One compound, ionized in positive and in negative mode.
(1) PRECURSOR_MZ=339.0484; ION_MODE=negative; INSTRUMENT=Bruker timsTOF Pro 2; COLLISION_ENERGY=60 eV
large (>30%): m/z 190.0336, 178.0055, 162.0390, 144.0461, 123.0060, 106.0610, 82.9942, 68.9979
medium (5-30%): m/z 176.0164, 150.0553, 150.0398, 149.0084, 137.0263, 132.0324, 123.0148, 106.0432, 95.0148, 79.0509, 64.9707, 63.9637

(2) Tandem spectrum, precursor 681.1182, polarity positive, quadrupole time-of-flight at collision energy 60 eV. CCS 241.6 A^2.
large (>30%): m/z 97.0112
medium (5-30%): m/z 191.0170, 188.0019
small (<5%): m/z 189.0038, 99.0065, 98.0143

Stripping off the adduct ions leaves 340.0557 from 339.0484 as [M-H]-; 340.0555 from 681.1182 as [2M+H]+.
FORMULA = C14H16N2O4S2
FRAGMENTS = from the [M-H]- precursor, 190.0336 C10H8NOS-; 162.0390 C9H8NS-; 144.0461 C9H6NO-; 82.9942 C4H3S-; 64.9707 HO2S-
SMILES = CNS(=O)(=O)c1cc(C(=O)N(Cc2ccsc2)C2CC2)co1
